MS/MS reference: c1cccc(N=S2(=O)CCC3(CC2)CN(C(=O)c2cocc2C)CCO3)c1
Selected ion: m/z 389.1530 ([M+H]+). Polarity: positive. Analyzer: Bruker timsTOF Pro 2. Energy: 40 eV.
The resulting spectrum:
Peak mz INTENSITY annotation
1 282.1155 6
2 200.0714 10 C12H10NO2+
3 172.0768 6 C11H10NO+
4 153.0555 11 C8H9O3+
5 152.0715 4 C8H10NO2+
6 113.0427 10
7 109.0293 34 C6H5O2+
8 108.0454 12 C6H6NO+
9 92.0502 100 C6H6N+
10 79.0545 3 C6H7+
11 65.0391 6 C5H5+
CCS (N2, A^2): 191.9
